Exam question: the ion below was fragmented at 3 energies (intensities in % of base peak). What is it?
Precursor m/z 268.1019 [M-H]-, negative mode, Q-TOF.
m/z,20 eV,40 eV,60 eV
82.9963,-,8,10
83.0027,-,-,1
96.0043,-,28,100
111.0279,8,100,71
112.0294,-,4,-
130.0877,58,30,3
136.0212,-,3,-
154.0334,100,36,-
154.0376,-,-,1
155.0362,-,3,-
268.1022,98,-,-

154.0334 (C7H8NOS-) is most intense at low collision energy but is overtaken by 96.0043 (C5H4S-) at high collision energy.
Peak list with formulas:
154.0334 C7H8NOS-; 130.0877 C6H12NO2-; 111.0279 C6H7S-; 96.0043 C5H4S-; 82.9963 C4H3S-
What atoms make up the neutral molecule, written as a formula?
C13H19NO3S
Any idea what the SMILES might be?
CCC(C)(CC(=O)O)NC(=O)CCc1ccsc1
Title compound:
3-methyl-3-[3-(thiophen-3-yl)propanamido]pentanoic acid
